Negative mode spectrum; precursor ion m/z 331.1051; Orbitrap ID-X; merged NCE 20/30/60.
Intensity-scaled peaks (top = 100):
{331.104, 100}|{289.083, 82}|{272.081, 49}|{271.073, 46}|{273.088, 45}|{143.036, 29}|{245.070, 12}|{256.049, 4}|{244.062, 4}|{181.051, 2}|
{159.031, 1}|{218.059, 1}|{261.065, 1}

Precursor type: [M-H]-
Neutral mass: 332.1134
Empirical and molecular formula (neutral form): C16H12N8O
Substructures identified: benzene ring, pyridine, imidazole
Give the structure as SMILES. Cc1nc2ccc(-n3c(-c4nonc4N)nc4cnccc43)cc2[nH]1
